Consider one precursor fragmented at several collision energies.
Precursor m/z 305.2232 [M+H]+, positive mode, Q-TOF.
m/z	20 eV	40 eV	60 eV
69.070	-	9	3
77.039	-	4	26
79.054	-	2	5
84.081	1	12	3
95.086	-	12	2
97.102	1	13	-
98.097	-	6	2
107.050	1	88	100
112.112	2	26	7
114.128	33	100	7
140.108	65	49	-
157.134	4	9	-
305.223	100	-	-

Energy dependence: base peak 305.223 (C18H29N2O2+) at low CE -> 107.050 (C7H7O+) at high CE.
1. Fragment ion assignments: 140.108 C8H14NO+, 114.128 C7H16N+, 112.112 C7H14N+, 107.050 C7H7O+, 97.102 C7H13+, 95.086 C7H11+, 84.081 C5H10N+, 77.039 C6H5+
2. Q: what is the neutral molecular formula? C18H28N2O2
3. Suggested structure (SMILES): CC(CCc1ccc(O)cc1)NC(=O)N1CCCCCCC1
